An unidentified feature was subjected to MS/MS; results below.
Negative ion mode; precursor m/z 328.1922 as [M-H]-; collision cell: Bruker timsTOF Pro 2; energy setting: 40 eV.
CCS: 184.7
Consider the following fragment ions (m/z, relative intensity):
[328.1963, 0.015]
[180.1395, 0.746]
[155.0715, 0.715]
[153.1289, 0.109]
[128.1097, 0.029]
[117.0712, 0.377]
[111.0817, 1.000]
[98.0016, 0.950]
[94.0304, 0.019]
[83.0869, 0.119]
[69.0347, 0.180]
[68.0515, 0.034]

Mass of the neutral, [M-H]- basis: 328.1922 + 1.0073 = 329.1995 Da
Neutral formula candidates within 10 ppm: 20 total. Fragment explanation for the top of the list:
C20H27NO3 +1.2 ppm, 76%
C17H28FNO4 -2.3 ppm, 76%
C17H31NO3S -9.1 ppm, 76%
C16H23N7O +9.3 ppm, 60%
Tie-break: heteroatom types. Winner C20H27NO3 (+1.2 ppm, RDBE 8); runner-up C17H28FNO4 needs more element kinds.
Here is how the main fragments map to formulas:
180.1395 C11H18NO-, loss of C9H8O2
155.0715 C8H11O3-, loss of C12H15N
117.0712 C9H9-, loss of C11H17NO3
111.0817 C7H11O-, loss of C13H15NO2
69.0347 C4H5O-, loss of C16H21NO2
Which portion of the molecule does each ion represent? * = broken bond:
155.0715 *C(=O)C(CC(=O)O)CC(C)C
The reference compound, CC(C)CC(CC(=O)O)C(=O)N1CC2CC(c3ccccc3)C2C1, has the formula C20H27NO3.
